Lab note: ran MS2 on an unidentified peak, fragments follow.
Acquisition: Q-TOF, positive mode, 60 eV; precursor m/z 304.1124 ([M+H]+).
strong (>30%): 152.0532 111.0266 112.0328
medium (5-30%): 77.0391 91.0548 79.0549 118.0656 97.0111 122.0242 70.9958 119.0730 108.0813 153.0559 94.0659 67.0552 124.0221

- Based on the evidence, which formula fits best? C15H17N3O2S
- Predicted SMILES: CN(Cc1nc2c(s1)CCCC2)C(=O)c1ccc[nH]c1=O
